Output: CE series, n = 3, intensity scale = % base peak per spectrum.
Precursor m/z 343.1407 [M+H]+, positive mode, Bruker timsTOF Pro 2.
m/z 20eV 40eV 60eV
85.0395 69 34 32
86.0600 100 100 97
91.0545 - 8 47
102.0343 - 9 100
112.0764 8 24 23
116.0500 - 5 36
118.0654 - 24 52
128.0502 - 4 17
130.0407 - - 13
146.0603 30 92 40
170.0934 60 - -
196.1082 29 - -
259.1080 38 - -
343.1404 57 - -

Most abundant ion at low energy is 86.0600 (C4H8NO+); at high energy it is 102.0343 (C7H4N+).
What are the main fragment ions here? 259.1080 C14H15N2O3+, 196.1082 C9H14N3O2+, 170.0934 C7H12N3O2+, 146.0603 C9H8NO+, 128.0502 C9H6N+, 118.0654 C8H8N+, 116.0500 C8H6N+, 112.0764 C6H10NO+
Give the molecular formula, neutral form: C17H18N4O4
Resolved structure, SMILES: c1(C2COCCN2C(=O)C(C)Oc2cccc(C#N)c2)nnc(C)o1
Name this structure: 3-({1-[3-(5-methyl-1,3,4-oxadiazol-2-yl)morpholin-4-yl]-1-oxopropan-2-yl}oxy)benzonitrile
